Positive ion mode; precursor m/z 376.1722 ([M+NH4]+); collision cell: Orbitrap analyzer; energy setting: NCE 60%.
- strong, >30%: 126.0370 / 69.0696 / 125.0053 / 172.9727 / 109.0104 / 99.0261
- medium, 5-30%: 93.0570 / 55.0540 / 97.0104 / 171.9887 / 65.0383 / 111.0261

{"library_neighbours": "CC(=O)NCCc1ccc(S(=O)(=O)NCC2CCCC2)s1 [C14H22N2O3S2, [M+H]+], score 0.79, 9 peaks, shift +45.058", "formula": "C16H26N2O3S2", "fragments": "172.9727 C6H5O2S2+, 126.0370 C6H8NS+, 69.0696 C5H9+", "rdbe": "5", "smiles": "CC(=O)NCCc1ccc(S(=O)(=O)NC2CCCCCCC2)s1"}
